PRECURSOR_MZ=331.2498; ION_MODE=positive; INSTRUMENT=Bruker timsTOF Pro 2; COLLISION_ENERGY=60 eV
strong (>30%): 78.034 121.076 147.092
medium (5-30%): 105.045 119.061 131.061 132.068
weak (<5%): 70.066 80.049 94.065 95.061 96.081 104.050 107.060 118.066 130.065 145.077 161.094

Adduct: [M+H]+
Precursor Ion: C19H31N4O+
Formula: C19H30N4O
Rdbe: 7
Smiles: CC1CCC(NC(=O)C(C)N2CCN(c3ccccn3)CC2)CC1
